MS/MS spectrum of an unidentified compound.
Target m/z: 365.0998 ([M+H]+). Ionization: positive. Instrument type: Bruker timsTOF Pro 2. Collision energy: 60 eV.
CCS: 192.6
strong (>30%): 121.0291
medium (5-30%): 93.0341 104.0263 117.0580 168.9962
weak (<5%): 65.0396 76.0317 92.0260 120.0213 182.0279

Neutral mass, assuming [M+H]+: 365.0998 - 1.0073 = 364.0925 Da.
Taking C17H20N2O3S2 from the 136 candidates at 10 ppm (+2.7 ppm error, RDBE 9).
Here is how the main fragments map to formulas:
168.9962 C7H5O3S+, loss of C10H16N2S
117.0580 C8H7N+, loss of C9H14NO3S2
104.0263 C7H4O+, loss of C10H17N2O2S2
76.0317 C6H4+, loss of C11H17N2O3S2
Annotated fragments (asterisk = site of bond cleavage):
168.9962 *C(=O)c1ccc(S(*)(=O)=O)cc1
104.0263 *C(=O)c1ccc(*)cc1
76.0317 *c1ccc(*)cc1
Our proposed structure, Cc1csc(N(C)C(=O)c2ccc(S(=O)(=O)C3CCCC3)cc2)n1, matches the formula C17H20N2O3S2.
Some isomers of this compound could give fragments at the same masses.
